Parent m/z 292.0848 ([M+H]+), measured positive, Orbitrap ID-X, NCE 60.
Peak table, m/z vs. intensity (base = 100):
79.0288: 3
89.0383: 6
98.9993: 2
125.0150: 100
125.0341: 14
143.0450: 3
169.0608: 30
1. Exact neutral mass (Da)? 291.0775
2. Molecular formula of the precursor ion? C14H15ClN3O2+
3. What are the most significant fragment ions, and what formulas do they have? 125.0341 C5H5N2O2+; 125.0150 C7H6Cl+; 89.0383 C7H5+
4. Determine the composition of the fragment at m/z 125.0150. C7H6Cl+
5. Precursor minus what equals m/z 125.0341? C9H10ClN
6. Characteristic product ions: 125.0150 = chlorobenzyl
7. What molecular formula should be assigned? C14H14ClN3O2
8. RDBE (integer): 9
9. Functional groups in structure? amide; benzene ring; imidazole; aryl chloride
10. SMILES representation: O=C(NCc1ccc(Cl)cc1)c1cn2c(n1)COCC2
